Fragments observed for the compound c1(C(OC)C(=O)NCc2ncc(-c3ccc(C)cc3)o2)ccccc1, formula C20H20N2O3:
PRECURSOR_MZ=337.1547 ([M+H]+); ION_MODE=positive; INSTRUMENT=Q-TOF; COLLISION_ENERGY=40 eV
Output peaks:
77.0391:41 <C6H5+>
91.0546:167 <C7H7+>
93.0701:34 <C7H9+>
115.0546:81
117.0702:1000
119.0493:161 <C8H7O+>
121.0652:266 <C8H9O+>
130.0651:30 <C9H8N+>
142.0657:58 <C10H8N+>
143.0732:96 <C10H9N+>
172.0765:325 <C11H10NO+>
185.0716:261 <C11H9N2O+>
187.0866:55 <C11H11N2O+>
205.0940:38
220.1128:189
244.1089:83
248.1072:126
272.0953:125 <C18H12N2O+>
276.1026:39 <C18H14NO2+>
287.1176:58 <C19H15N2O+>
CCS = 186.8
